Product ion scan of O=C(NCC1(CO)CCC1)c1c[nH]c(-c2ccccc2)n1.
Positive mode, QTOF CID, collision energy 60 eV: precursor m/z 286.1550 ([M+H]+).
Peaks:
peak_list = [(116.050, 100), (171.056, 20), (143.061, 14), (89.039, 13), (128.050, 12), (77.039, 3), (104.050, 2)]
